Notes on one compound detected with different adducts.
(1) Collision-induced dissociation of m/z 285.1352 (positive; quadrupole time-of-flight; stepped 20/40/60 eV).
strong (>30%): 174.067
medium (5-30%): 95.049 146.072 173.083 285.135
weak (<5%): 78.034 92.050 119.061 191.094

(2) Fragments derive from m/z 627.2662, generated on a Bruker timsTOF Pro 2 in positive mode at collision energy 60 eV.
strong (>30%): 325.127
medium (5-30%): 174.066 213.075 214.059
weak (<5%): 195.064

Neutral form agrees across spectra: 302.1385 from 285.1352 as [M+H-H2O]+; 302.1385 from 627.2662 as [2M+Na]+.
FORMULA: C15H18N4O3
FRAGMENTS: from the [2M+Na]+ precursor, 325.127 C15H18N4NaO3+; 195.064 C9H8N4Na+; 174.066 C9H8N3O+
SMILES: Cc1cc(C)n2ncc(C(=O)NC3CCCC3C(=O)O)c2n1
NAME: (1S,2R)-2-{5,7-dimethylpyrazolo[1,5-a]pyrimidine-3-amido}cyclopentane-1-carboxylic acid
